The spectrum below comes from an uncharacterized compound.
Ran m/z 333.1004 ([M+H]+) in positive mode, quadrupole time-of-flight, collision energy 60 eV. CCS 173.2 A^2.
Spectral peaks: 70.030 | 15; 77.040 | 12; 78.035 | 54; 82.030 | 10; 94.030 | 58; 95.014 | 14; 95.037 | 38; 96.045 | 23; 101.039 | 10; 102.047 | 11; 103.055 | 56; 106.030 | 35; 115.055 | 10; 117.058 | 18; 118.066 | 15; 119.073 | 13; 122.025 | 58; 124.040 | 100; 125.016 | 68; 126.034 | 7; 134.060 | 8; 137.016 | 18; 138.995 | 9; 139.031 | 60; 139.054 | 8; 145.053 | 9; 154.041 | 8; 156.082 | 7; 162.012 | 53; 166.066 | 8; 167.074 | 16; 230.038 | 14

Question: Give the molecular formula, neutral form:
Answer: C17H17ClN2O3
Question: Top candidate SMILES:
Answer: CC1COC(c2ccccc2Cl)CN1C(=O)c1ccc(O)nc1
